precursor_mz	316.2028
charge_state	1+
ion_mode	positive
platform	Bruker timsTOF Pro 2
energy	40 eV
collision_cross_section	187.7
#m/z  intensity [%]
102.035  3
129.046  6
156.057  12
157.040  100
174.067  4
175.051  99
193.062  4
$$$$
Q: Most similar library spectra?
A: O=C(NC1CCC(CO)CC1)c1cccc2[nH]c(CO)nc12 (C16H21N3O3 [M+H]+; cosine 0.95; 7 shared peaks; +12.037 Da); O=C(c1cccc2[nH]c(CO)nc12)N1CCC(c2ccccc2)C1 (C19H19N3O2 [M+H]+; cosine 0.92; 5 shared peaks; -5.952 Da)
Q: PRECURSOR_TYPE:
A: [M+H]+
Q: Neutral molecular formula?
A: C18H25N3O2
Q: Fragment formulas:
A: 175.051 C9H7N2O2+, 174.067 C9H8N3O+, 157.040 C9H5N2O+, 156.057 C9H6N3+, 129.046 C8H5N2+
Q: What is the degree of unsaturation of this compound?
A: 8
Q: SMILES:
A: CC(CC1CCCCC1)NC(=O)c1cccc2[nH]c(CO)nc12
